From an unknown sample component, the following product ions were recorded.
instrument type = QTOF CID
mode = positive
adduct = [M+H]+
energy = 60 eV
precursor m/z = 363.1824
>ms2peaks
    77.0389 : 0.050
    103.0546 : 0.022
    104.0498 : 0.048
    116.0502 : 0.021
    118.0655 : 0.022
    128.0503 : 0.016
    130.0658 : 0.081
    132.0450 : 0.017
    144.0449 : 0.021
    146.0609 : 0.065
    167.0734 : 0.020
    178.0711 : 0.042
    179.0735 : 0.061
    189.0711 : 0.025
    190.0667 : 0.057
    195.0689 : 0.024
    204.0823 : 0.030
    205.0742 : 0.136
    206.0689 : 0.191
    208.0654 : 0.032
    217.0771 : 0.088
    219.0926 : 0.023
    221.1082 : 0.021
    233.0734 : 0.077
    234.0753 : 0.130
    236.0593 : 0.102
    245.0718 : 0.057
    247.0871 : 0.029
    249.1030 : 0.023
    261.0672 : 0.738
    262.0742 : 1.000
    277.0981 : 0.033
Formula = C21H22N4O2
Smiles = c1ccc(OC)c(-c2nn(-c3ccccc3)cc2C(=O)NC2CCNC2)c1
Name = 3-(2-methoxyphenyl)-1-phenyl-N-(pyrrolidin-3-yl)-1H-pyrazole-4-carboxamide
